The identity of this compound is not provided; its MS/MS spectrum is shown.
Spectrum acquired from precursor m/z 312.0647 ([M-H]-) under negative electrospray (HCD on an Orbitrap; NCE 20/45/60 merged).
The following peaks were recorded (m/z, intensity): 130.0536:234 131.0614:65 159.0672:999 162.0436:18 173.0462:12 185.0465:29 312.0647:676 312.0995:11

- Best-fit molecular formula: C15H12ClN5O
- Elucidated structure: O=C(Cc1nc(-c2ccccn2)n[nH]1)Nc1ccc(Cl)cc1
